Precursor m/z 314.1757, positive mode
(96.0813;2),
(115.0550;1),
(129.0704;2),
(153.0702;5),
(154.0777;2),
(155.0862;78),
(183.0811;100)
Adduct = [M+H]+
Formula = C19H23NO3
Precursor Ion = C19H24NO3+
Fragments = 183.0811 C13H11O+, 155.0862 C12H11+, 153.0702 C12H9+
Rdbe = 9
Smiles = Cc1ccc2c(C(=O)N3CCC(O)(CO)CC3)c(C)ccc2c1
Instrument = Bruker timsTOF Pro 2
Collision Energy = 40 eV
Ccs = 174.8
